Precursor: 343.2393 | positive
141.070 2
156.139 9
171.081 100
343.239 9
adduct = [M+H]+
candidate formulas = C16H33F3N2S (+1.1 ppm), C21H30N2O2 (+3.8 ppm), C16H31ClN6 (+6.3 ppm); 20 CHNOPSFCl formulas within 10 ppm
formula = C21H30N2O2
smiles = COc1ccc2ccccc2c1CNCC1CCN(CC(C)O)CC1
instrument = Bruker timsTOF Pro 2
collision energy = 20 eV
ccs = 177.0
